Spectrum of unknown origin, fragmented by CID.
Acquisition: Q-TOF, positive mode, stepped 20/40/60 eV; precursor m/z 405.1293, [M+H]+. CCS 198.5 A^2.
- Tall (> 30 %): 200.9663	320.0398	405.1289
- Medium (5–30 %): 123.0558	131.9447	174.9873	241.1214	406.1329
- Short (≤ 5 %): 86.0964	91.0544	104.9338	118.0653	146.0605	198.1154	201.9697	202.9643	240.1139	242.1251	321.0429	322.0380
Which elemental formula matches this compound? C19H25BrN4O
Structure, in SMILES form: Cc1nn(C)c(C(=O)NCc2ccc(CN3CCCCC3)cc2)c1Br
